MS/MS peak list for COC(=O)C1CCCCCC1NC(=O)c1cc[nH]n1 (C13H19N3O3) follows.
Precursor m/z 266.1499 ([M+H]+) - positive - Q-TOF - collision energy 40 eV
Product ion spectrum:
95.086 : 100 (C7H11+), 123.081 : 31 (C8H11O+), 95.024 : 23 (C4H3N2O+), 67.054 : 15 (C5H7+), 93.070 : 11 (C7H9+), 112.051 : 3 (C4H6N3O+)
